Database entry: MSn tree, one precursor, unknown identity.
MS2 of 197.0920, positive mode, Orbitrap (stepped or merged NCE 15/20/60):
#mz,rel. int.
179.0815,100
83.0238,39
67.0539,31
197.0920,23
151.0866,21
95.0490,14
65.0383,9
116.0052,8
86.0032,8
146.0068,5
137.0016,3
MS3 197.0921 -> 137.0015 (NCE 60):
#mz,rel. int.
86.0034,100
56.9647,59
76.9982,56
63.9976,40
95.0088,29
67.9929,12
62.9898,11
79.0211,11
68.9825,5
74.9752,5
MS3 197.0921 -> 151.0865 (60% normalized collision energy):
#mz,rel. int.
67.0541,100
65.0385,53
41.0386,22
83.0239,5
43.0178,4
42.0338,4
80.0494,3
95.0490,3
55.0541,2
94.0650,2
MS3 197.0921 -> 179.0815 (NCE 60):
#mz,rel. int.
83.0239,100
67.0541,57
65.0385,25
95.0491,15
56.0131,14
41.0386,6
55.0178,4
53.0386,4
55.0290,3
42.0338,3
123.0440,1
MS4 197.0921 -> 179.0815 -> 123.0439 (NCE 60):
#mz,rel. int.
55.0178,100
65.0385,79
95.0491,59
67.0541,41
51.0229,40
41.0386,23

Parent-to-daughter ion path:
C9H13N2O3+ -(CH2O2)-> C8H11N2O+
C9H13N2O3+ -(H2O)-> C9H11N2O2+ -(C2H4N2)-> C7H7O2+
Q: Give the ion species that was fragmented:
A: [M+H]+
Q: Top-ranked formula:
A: C9H12N2O3
Q: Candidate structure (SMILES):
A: Cc1noc(C2C(C(=O)O)C2(C)C)n1
